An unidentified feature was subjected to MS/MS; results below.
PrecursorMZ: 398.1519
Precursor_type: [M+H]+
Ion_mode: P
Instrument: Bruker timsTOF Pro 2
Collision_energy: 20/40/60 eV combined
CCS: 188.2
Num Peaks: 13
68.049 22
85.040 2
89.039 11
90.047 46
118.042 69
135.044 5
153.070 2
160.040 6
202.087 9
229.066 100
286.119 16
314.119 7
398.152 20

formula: C21H20FN3O4
smiles: Cc1nnc(C2CC(O)CN2C(=O)c2cccc(COc3cccc(F)c3)c2)o1
